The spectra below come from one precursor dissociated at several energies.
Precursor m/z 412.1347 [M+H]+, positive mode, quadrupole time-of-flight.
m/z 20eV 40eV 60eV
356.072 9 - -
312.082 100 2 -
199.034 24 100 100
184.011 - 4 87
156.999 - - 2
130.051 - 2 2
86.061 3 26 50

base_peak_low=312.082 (C13H15FN3O3S+); base_peak_high=199.034 (C8H8FN2OS+)
1. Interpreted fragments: 312.082 C13H15FN3O3S+; 199.034 C8H8FN2OS+; 184.011 C7H5FN2OS+; 86.061 C4H8NO+
2. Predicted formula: C18H22FN3O5S
3. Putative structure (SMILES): CC(C)(C)OC(=O)N1CCOCC1C(=O)Nc1nc2c(OC)cc(F)cc2s1
